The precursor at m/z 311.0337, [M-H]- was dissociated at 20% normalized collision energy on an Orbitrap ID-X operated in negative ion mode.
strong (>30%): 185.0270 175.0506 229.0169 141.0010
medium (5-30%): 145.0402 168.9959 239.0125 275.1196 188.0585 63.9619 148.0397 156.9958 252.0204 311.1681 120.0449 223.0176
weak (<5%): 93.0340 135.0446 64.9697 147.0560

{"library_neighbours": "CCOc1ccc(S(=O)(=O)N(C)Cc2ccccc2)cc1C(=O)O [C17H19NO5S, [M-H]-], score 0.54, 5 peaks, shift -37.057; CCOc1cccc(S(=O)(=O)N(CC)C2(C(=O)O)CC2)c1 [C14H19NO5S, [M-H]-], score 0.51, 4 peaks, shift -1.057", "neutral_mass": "312.0416", "candidate_formulas": "C21H9FS (+0.2 ppm), C12H12N2O6S (-2.0 ppm), C7H11Cl2FN8O (-2.3 ppm), C7H15F2O9P (-3.8 ppm); 46 CHNOPSFCl formulas within 5 ppm", "formula": "C12H12N2O6S", "fragments": "239.0125 C9H7N2O4S-; 229.0169 C9H9O5S-; 185.0270 C8H9O3S-; 168.9959 C7H5O3S-; 141.0010 C6H5O2S-", "groups": "carboxylic acid; sulfonamide; benzene ring", "smiles": "CCOc1ccc(S(=O)(=O)Nc2cnoc2)cc1C(=O)O", "name": "2-ethoxy-5-[(1,2-oxazol-4-yl)sulfamoyl]benzoic acid"}
